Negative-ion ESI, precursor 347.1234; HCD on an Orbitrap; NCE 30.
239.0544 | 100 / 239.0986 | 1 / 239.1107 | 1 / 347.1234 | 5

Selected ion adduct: [M-H]-. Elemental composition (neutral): C16H15F3N6. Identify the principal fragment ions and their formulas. 239.0544 C10H6F3N4-. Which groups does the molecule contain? pyridine; pyrazole; pyrimidine; trifluoromethyl. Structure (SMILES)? Cc1c(CNc2cc(C(F)(F)F)nc(-c3cccnc3)n2)cnn1C.
